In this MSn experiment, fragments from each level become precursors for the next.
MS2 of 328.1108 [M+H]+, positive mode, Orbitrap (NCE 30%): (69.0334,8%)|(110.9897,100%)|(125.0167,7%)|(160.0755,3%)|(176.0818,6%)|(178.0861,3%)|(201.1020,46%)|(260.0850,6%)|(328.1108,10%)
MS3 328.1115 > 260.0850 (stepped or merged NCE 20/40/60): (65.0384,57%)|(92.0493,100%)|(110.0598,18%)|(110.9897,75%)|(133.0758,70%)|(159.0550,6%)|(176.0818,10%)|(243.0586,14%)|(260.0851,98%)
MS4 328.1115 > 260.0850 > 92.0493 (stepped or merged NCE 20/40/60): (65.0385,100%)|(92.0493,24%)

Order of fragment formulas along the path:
C17H18N3O2S+ -(C4H4O)-> C13H14N3OS+ -(C7H8N2OS)-> C6H6N+
formula: C17H17N3O2S
smiles: N(NC(=O)c1cccs1)=C(C)c1cccc(NC(=O)C2CC2)c1
